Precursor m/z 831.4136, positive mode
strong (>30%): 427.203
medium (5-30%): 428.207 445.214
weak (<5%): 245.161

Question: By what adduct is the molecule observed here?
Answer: [2M+Na]+
Question: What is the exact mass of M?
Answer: 404.2134
Question: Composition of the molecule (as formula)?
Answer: C22H32N2O3S
Question: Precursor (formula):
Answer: C44H64N4NaO6S2+
Question: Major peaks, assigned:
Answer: 427.203 C22H32N2NaO3S+
Question: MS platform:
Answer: Bruker timsTOF Pro 2
Question: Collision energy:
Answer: 40 eV
Question: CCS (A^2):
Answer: 289.5
